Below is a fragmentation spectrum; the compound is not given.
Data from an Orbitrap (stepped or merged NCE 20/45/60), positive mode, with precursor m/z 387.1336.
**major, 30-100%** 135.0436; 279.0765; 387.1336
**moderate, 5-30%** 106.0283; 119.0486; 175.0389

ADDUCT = [M+H]+
NEUTRAL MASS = 386.1267
PRECURSOR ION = C23H19N2O4+
FRAGMENTS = 279.0765 C16H11N2O3+; 135.0436 C8H7O2+; 106.0283 C6H4NO+
DIAGNOSTIC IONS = 135.0436 = methylenedioxybenzyl or methoxybenzoyl
FORMULA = C23H18N2O4
RDBE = 16
CLASS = Organic oxygen compounds > Organooxygen compounds
GROUPS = amide; ketone; methoxy; benzene ring; pyridine; furan
SMILES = COc1ccc(C(=O)c2oc3cc(NC(=O)c4ccncc4)ccc3c2C)cc1
